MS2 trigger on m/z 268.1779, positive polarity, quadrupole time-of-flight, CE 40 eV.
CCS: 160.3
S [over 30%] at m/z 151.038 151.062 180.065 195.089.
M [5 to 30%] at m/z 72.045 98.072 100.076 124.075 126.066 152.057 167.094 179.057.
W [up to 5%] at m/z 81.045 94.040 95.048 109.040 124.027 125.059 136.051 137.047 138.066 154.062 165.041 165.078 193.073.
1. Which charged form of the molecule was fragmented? [M+H]+
2. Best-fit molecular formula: C12H21N5O2
3. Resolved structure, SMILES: CCN(CC)C(=O)Nc1c(OC)ncnc1N(C)C
